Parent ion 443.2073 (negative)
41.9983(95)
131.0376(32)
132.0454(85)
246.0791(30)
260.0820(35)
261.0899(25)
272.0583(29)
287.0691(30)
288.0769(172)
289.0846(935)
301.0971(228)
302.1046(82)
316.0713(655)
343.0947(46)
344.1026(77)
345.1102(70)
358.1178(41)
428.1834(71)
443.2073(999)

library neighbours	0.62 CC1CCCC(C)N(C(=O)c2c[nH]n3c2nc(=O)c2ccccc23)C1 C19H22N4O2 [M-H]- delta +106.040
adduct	[M-H]-
formula	C26H28N4O3
fragments	428.1834 C25H24N4O3-; 344.1026 C20H14N3O3-; 316.0713 C18H10N3O3-; 302.1046 C19H14N2O2-; 301.0971 C19H13N2O2-; 288.0769 C17H10N3O2-; 132.0454 C8H6NO-; 41.9983 CNO-
rdbe	15
smiles	COc1ccc2[nH]cc(C=C3C(=O)Nc4ccc(NC(=O)CCN5CCCCC5)cc43)c2c1
instrument	Orbitrap ID-X, MSn scans merged into one pseudo-MS2
collision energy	stepped or merged NCE 20/40/45/60
